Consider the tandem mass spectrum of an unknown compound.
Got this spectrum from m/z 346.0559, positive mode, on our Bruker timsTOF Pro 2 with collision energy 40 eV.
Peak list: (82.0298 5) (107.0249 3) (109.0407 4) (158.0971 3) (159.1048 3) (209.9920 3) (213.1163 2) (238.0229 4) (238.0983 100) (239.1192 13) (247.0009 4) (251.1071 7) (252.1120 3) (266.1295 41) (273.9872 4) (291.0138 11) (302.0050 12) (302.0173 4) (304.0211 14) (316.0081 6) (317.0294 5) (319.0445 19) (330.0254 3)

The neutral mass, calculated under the [M+H]+ assumption, is 346.0559 - 1.0073 = 345.0486 Da.
The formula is C16H16BrN3O (+2.8 ppm, RDBE 10).
Peak-by-peak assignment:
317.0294 C15H14BrN2O+, loss of CH3N
316.0081 C14H11BrN3O+, loss of C2H6
302.0050 C14H11BrN2O+, loss of C2H6N
266.1295 C16H16N3O+, loss of hydrogen bromide (BrH)
251.1071 C15H13N3O+, loss of CH4Br
238.0983 C14H12N3O+, loss of C2H5Br
82.0298 C4H4NO+, loss of C12H13BrN2
Annotation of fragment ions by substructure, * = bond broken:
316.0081 *c1cc(Br)cc2c1N(C(=O)c1cncnc1)CCC2
266.1295 *c1cc(CC)c2c(c1)CCCN2C(=O)c1cncnc1
251.1071 *Cc1cc(*)cc2c1N(C(=O)c1cncnc1)CCC2
238.0983 *c1cc(*)c2c(c1)CCCN2C(=O)c1cncnc1
Final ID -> CCc1cc(Br)cc2c1N(C(=O)c1cncnc1)CCC2 | C16H16BrN3O
